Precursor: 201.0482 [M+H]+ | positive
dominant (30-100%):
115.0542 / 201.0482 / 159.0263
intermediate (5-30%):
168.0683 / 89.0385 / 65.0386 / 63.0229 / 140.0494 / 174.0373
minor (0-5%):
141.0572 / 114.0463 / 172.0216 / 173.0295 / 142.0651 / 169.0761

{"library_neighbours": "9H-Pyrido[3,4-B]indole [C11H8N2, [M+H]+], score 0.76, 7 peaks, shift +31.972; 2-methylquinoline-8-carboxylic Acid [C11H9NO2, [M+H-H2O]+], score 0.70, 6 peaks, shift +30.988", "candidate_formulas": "C5H7F3N2O3 (+0.2 ppm), C11H8N2S (+0.5 ppm), C10H10ClFO (+2.5 ppm); 6 CHNOPSFCl formulas within 5 ppm", "formula": "C11H8N2S", "precursor_ion": "C11H9N2S+", "class": "Organoheterocyclic compounds > Naphthothiazoles", "smiles": "Nc1nc2c(ccc3ccccc32)s1", "instrument": "Orbitrap ID-X, MSn scans merged into one pseudo-MS2", "collision_energy": "stepped or merged NCE 20/40/60"}
